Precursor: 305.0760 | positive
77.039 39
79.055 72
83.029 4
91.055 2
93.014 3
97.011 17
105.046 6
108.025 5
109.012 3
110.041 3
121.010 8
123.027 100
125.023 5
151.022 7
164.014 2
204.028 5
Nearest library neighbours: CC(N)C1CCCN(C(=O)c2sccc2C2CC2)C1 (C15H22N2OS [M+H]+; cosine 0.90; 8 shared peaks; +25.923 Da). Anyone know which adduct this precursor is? [M+H]+. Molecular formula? C15H13FN2O2S. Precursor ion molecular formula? C15H14FN2O2S+. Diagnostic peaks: 77.039 = phenyl. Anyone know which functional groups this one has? amide; benzene ring; thiophene; aryl fluoride. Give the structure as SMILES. Fc1ccc(NC(=O)c2sccc2C2CC2)cc1C(N)=O. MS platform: Bruker timsTOF Pro 2. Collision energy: 60 eV. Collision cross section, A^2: 165.5.
